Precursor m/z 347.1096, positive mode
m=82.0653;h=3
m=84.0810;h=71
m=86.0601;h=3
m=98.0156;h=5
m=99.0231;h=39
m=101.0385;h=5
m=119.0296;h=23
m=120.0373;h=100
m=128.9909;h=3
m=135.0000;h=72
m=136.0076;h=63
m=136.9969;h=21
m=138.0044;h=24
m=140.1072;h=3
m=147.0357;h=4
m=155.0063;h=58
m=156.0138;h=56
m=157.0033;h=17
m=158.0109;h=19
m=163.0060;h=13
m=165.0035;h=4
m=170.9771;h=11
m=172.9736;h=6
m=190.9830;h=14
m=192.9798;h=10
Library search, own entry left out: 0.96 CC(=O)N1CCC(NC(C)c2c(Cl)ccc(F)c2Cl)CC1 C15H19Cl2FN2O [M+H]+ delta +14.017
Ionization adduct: [M+H]+
Chemical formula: C16H21Cl2FN2O
Determine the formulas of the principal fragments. 190.9830 C8H6Cl2F+, 156.0138 C8H6ClF+, 155.0063 C8H5ClF+, 136.0076 C8H5Cl+, 135.0000 C8H4Cl+, 120.0373 C8H5F+, 119.0296 C8H4F+, 84.0810 C5H10N+
Which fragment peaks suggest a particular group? 84.0810 = tetrahydropyridinium (piperidine type)
Top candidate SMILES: CCC(=O)N1CCC(NC(C)c2c(Cl)ccc(F)c2Cl)CC1
Name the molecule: 1-(4-{[1-(2,6-dichloro-3-fluorophenyl)ethyl]amino}piperidin-1-yl)propan-1-one
Which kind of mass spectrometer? Bruker timsTOF Pro 2
CE: 60 eV
Collision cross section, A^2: 172.1
